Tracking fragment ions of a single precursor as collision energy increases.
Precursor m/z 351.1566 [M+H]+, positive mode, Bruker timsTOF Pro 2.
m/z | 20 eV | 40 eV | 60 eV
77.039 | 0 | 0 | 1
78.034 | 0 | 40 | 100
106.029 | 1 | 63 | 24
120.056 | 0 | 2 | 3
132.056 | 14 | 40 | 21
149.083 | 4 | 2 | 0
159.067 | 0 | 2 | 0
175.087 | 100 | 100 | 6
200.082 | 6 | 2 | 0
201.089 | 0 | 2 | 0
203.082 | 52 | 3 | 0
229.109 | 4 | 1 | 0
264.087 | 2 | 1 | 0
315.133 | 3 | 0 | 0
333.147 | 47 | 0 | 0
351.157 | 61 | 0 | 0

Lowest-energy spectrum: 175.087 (C10H11N2O+) on top. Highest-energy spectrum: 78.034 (C5H4N+) on top.
Fragments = 333.147 C18H17N6O+, 203.082 C11H11N2O2+, 175.087 C10H11N2O+, 132.056 C7H6N3+, 106.029 C6H4NO+, 78.034 C5H4N+
Formula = C18H18N6O2
Smiles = O=C(NCc1nnc2ccccn12)C1CCCN1C(=O)c1ccccn1
